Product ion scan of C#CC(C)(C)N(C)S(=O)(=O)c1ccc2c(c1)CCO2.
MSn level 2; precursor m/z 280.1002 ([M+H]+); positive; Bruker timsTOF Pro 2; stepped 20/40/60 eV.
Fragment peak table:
67.0411 <0.04>  80.0506 <0.04>[C5H6N+]  82.0652 <0.92>[C5H8N+]  96.0815 <0.23>[C6H10N+]  97.0892 <0.16>[C6H11N+]  112.0736 <0.04>  119.0497 <0.07>[C8H7O+]  160.0403 <0.05>  160.0429 <0.16>[C6H10NO2S+]  167.0190 <0.08>  216.1380 <0.16>  280.1003 <1.00>[C14H18NO3S+]
